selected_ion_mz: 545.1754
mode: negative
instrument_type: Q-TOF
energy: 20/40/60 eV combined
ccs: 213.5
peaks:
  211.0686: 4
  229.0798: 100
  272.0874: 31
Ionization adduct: [2M-H]-. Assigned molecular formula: C11H13F2N3O3. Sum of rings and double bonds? 6. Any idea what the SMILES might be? Cc1c(NC(=O)CNC(N)=O)cccc1OC(F)F.
